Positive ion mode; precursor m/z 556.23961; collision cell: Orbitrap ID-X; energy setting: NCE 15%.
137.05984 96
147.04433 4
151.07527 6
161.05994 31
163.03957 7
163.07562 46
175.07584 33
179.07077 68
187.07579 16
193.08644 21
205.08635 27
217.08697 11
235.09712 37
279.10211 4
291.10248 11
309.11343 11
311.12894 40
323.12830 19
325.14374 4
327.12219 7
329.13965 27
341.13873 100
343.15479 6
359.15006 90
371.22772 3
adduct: [M+NH4]+
formula: C26H34O12
class: Carbohydrates and carbohydrate conjugates
smiles: COc1ccc(C(OC2OC(CO)C(O)C(O)C2O)C(CO)Oc2ccc(C=CCO)cc2OC)cc1O
